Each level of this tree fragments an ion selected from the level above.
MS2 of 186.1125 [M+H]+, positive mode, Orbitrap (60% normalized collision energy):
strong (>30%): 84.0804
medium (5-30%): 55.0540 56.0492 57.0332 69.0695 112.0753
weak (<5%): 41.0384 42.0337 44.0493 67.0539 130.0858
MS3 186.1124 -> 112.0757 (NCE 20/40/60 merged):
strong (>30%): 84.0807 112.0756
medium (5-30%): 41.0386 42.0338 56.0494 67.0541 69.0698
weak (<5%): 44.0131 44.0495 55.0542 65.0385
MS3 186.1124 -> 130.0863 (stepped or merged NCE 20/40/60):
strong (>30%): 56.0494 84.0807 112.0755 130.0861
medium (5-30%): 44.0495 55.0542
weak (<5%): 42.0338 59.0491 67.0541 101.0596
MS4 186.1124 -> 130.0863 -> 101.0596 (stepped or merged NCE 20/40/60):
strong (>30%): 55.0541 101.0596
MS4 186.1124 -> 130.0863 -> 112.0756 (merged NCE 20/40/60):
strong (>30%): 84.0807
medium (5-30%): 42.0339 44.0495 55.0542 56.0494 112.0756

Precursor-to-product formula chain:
C9H16NO3+ -(C3H6O2)-> C6H10NO+
C9H16NO3+ -(C3H4O)-> C6H12NO2+ -(CH3N)-> C5H9O2+
C9H16NO3+ -(C3H4O)-> C6H12NO2+ -(H2O)-> C6H10NO+
{"formula": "C9H15NO3", "smiles": "CCC(=O)N1CCCC(C(=O)O)C1", "name": "1-propionylpiperidine-3-carboxylic acid"}
